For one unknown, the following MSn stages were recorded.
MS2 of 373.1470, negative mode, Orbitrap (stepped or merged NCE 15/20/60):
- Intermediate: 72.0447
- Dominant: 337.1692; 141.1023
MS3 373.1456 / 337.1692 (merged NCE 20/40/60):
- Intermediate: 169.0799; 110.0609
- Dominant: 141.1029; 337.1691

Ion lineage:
C16H26ClN4O2S-, minus ClH gives C16H25N4O2S-
Determine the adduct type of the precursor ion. [M+Cl]-. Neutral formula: C16H26N4O2S. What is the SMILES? CC(C)Cc1nc(C)sc1NC(=O)N1CCCC(C(=O)NC)C1.
